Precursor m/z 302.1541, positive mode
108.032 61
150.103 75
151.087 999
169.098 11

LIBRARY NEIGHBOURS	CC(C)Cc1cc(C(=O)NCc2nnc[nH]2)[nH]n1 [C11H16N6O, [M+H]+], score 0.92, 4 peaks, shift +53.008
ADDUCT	[M+H]+
NEUTRAL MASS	301.1460
CANDIDATE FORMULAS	C13H23N3O3S (+2.7 ppm), C12H25ClFNO4 (+4.0 ppm), C13H26ClF2NS (+8.5 ppm), C8H21F2N7OS (-9.3 ppm); 26 CHNOPSFCl formulas within 10 ppm
FORMULA	C13H23N3O3S
SMILES	CCS(=O)(=O)CC(C)NC(=O)c1cc(CC(C)C)n[nH]1
NAME	N-[1-(ethanesulfonyl)propan-2-yl]-3-(2-methylpropyl)-1H-pyrazole-5-carboxamide
INSTRUMENT	Bruker timsTOF Pro 2
COLLISION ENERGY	40 eV
CCS	172.2
